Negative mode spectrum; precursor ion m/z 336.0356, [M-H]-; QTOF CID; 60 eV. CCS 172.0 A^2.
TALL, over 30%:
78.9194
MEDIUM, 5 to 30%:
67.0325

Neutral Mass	337.0426
Formula	C14H16BrN3O2
Fragments	78.9194 Br-
Diagnostic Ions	78.9194 = bromide
Smiles	CCn1nccc1C(=O)NCc1cc(Br)cc(OC)c1
